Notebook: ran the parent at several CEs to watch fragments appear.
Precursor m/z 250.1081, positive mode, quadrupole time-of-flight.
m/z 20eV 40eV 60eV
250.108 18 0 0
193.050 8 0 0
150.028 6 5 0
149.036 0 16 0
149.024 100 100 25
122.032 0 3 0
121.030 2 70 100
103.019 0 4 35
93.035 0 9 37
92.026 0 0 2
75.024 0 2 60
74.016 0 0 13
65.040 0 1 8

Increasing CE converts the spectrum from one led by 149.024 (C8H5O3+) to one led by 121.030 (C7H5O2+).
Question: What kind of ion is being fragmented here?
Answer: [M+H]+
Question: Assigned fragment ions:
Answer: 149.024 C8H5O3+; 121.030 C7H5O2+; 103.019 C7H3O+; 93.035 C6H5O+; 75.024 C6H3+; 74.016 C6H2+
Question: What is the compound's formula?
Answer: C13H15NO4
Question: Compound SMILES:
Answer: CC1CN(C(=O)c2ccc(C(=O)O)cc2)CCO1
